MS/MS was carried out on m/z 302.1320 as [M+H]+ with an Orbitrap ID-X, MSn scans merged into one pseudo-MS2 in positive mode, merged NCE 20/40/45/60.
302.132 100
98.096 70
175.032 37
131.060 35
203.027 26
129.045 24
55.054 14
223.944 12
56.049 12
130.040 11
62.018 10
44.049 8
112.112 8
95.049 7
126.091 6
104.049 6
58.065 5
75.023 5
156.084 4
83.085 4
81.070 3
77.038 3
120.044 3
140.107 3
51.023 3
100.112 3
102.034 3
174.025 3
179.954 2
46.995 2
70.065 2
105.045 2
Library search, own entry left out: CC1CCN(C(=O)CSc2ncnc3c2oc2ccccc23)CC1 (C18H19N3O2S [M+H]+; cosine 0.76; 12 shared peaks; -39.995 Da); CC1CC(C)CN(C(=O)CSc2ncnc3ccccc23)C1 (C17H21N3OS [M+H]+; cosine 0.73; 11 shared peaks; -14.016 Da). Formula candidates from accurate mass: C16H19N3OS (-0.5 ppm), C14H21FNO3P (+1.4 ppm), C8H23N5O3S2 (+1.6 ppm); 14 CHNOPSFCl formulas within 5 ppm. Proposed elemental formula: C16H19N3OS. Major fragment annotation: 203.027 C10H7N2OS+, 175.032 C9H7N2S+, 131.060 C8H7N2+, 129.045 C8H5N2+, 98.096 C6H12N+, 56.049 C3H6N+, 55.054 C4H7+, 44.049 C2H6N+. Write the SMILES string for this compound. O=C(CSc1ncnc2ccccc12)N1CCCCCC1.
